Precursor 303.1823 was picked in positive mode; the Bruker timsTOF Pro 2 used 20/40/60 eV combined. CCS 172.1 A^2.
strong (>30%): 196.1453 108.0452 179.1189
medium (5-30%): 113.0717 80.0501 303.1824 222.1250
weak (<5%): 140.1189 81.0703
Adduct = [M+H]+
Formula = C16H22N4O2
Smiles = CCc1nnc(CC2CCC(NC(=O)c3c[nH]cc3C)C2)o1
